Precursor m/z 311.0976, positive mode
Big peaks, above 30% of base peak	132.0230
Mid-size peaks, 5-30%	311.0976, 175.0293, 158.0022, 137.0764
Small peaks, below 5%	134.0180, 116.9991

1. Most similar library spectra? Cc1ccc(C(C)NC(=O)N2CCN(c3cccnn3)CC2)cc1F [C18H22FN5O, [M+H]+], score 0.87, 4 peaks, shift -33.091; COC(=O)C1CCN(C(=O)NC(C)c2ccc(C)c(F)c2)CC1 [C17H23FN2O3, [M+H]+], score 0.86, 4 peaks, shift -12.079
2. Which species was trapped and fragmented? [M+H]+
3. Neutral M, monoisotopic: 310.0900
4. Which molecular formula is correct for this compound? C13H15FN4O2S
5. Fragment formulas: 158.0022 C4H4N3O2S+, 137.0764 C9H10F+, 132.0230 C3H6N3OS+
6. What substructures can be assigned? methoxy; urea; benzene ring; aryl fluoride
7. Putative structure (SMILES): COc1nnc(NC(=O)NC(C)(C)c2cccc(F)c2)s1
8. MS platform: Bruker timsTOF Pro 2
9. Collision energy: 20 eV
10. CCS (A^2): 168.8
